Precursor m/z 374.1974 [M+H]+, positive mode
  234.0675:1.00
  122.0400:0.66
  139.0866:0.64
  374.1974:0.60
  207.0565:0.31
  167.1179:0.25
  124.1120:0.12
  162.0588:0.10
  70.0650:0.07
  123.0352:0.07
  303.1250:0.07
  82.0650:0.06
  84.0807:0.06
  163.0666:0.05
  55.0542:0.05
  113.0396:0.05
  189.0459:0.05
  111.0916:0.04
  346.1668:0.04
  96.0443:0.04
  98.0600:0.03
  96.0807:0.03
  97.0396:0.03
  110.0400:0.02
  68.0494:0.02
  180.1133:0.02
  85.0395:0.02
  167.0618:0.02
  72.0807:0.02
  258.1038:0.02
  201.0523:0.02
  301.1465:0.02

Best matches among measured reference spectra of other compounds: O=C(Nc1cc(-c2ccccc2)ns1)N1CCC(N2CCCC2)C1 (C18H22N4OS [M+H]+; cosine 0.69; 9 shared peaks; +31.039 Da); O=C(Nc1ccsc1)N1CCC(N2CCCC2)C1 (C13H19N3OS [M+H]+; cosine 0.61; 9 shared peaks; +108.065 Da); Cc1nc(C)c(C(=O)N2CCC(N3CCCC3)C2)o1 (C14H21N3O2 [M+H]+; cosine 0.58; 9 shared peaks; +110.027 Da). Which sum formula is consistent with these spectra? C19H24FN5O2. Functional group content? amide; tertiary amine; aniline nitrogen; benzene ring; pyrrolidine; aryl fluoride. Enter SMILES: c1cc(F)ccc1N1N=C(C(=O)N2CCC(N3CCCC3)C2)CC1C(N)=O. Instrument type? Orbitrap ID-X. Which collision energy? stepped or merged NCE 20/30/45/60.
